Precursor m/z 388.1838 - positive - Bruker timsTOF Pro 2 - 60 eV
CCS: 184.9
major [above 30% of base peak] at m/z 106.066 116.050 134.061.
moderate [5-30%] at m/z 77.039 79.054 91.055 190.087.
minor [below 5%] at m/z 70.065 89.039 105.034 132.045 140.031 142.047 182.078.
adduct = [M+H]+
precursor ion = C21H24F2N3O2+
formula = C21H23F2N3O2
smiles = Fc1cccc(F)c1N1CCC(NC(=O)c2ccccc2N(C)C(=O)CC)C1
name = N-[1-(2,6-difluorophenyl)pyrrolidin-3-yl]-2-(N-methylpropanamido)benzamide
